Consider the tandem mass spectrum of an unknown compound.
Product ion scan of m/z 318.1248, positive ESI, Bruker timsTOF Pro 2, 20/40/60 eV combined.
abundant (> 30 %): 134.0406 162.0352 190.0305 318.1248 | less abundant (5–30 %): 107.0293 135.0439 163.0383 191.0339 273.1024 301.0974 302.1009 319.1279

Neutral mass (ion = [M+H]+): 318.1248 - 1.0073 = 317.1175 Da.
Filtering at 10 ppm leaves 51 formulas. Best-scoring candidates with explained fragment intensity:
C16H16FN3O3 -0.1 ppm, 92%
C9H16FN9OS -2.3 ppm, 92%
C9H13F2N9O2 +4.7 ppm, 91%
Tie-break: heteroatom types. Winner C16H16FN3O3 (-0.1 ppm, RDBE 10); runner-up C9H16FN9OS needs more element kinds.
Interpretation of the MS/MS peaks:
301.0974 C16H14FN2O3+, loss of ammonia (H3N)
273.1024 C15H14FN2O2+, loss of formamide (or NH3 + CO) (CH3NO)
190.0305 C10H5FNO2+, loss of C6H12N2O
162.0352 C9H5FNO+, loss of C7H12N2O2
134.0406 C8H5FN+, loss of C8H12N2O3
Formula C16H16FN3O3 - structure CC1CN(C(=O)c2cc(=O)[nH]c3cc(F)ccc23)CC1C(N)=O.
